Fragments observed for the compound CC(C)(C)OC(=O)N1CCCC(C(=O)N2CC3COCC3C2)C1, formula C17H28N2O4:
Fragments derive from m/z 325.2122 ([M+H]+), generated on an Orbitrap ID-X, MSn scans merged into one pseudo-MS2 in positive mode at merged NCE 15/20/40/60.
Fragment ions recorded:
pk 225.1596 1.00; pk 269.1492 0.86; pk 251.1387 0.56; pk 84.0807 0.39;
pk 140.0705 0.34; pk 114.0912 0.26; pk 112.0756 0.19; pk 67.0541 0.17;
pk 126.0912 0.12; pk 223.1440 0.10; pk 110.0599 0.09; pk 44.0495 0.08
